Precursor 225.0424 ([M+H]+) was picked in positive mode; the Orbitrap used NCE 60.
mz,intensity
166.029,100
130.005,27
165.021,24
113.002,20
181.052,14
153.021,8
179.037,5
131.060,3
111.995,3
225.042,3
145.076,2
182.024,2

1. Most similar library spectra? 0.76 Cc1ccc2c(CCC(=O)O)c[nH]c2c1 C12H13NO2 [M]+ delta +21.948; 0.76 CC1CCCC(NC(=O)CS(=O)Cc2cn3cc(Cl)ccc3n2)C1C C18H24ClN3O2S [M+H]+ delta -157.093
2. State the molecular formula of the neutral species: C10H9ClN2O2
3. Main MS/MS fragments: 181.052 C9H10ClN2+; 166.029 C8H7ClN2+; 165.021 C8H6ClN2+
4. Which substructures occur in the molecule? carboxylic acid, pyridine, imidazole, aryl chloride
5. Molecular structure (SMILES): OC(=O)c1c(CC)nc2ccc(Cl)cn12
